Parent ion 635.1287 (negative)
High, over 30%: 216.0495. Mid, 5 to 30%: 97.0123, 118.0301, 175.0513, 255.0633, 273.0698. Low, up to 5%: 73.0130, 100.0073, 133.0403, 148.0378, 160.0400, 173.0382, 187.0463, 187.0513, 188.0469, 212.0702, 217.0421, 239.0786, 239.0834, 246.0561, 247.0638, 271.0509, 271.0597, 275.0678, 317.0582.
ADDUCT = [2M-H]-
FORMULA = C15H14N2O4S
FRAGMENTS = 216.0495 C12H10NOS-, 175.0513 C9H7N2O2-, 118.0301 C7H4NO-
GROUPS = carboxylic acid; amide; benzene ring; thiophene
SMILES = Cc1csc(C(=O)Nc2ccc(C(=O)NCC(=O)O)cc2)c1
INSTRUMENT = Bruker timsTOF Pro 2
COLLISION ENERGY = 60 eV
CCS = 246.5
